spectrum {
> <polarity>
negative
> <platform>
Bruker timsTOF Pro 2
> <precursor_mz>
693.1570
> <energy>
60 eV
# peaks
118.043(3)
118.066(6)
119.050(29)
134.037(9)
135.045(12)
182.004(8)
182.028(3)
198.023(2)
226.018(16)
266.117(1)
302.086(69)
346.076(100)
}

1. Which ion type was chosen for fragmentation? [2M-H]-
2. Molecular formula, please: C17H17NO5S
3. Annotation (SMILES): O=C(O)c1cccc(CCNS(=O)(=O)c2ccc3c(c2)CCO3)c1
